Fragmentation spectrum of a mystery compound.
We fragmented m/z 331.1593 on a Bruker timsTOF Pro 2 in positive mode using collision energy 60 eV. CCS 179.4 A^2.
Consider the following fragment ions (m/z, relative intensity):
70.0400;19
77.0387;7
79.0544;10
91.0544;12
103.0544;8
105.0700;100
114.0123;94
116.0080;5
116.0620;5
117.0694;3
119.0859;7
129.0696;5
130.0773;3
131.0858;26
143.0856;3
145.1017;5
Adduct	[M+H]+
Formula	C17H22N4OS
Smiles	Cc1ccc(CC2CCCN(C(=O)CSc3nnc[nH]3)C2)cc1
